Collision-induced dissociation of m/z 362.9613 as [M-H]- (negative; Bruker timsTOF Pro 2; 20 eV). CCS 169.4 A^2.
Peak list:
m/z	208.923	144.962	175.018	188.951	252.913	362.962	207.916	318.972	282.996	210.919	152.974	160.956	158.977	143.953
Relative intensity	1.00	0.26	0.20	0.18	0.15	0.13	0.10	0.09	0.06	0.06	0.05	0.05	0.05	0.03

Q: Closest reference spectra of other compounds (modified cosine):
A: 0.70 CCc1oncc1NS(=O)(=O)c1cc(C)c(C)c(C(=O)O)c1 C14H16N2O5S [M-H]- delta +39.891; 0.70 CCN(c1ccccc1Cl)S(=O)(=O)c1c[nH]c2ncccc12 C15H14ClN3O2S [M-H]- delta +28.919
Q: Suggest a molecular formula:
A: C12H10Cl2N2O5S
Q: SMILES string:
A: c1(S(=O)(=O)Nc2c(C)noc2C)cc(C(=O)O)cc(Cl)c1Cl
